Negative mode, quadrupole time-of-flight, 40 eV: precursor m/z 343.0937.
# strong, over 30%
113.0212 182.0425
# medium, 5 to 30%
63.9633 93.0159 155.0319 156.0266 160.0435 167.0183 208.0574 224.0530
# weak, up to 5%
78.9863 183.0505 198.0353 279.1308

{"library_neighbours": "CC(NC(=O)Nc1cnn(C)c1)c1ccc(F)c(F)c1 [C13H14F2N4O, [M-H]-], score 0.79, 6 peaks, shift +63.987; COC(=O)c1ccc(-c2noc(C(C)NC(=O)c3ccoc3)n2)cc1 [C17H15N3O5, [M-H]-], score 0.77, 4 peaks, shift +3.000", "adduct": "[M-H]-", "candidate_formulas": "C16H22FO3PS (-0.4 ppm), C15H18F2N2O3S (+1.0 ppm), C11H14F2N8OS (+8.8 ppm); 95 CHNOPSFCl formulas within 10 ppm", "formula": "C15H18F2N2O3S", "precursor_ion": "C15H17F2N2O3S-", "smiles": "O=C(NC1CS(=O)(=O)CC1N1CCCC1)c1ccc(F)c(F)c1"}
